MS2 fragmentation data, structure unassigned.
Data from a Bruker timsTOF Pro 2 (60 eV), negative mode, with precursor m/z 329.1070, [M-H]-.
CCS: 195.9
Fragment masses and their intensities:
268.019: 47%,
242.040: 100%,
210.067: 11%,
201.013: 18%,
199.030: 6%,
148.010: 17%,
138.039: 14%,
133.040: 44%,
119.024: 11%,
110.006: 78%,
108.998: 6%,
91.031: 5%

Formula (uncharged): C16H18N4O2S
Tentative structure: CCSc1ccc(C(=O)Nc2cccc(NC(=O)NC)c2)cn1
